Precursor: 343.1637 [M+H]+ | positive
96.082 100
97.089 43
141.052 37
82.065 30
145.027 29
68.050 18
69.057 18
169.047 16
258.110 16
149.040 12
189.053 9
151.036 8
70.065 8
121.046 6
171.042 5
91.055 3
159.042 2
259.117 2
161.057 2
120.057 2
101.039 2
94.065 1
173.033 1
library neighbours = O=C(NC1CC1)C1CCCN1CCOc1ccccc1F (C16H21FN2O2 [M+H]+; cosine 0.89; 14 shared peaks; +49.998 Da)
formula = C17H21F3N2O2
diagnostic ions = 70.065 = pyrrolinium (proline/pyrrolidine immonium)
smiles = C1CCN(CCOc2ccc(C(F)(F)F)cc2)C1C(=O)NC1CC1
instrument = Bruker timsTOF Pro 2
collision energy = 60 eV
ccs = 179.8
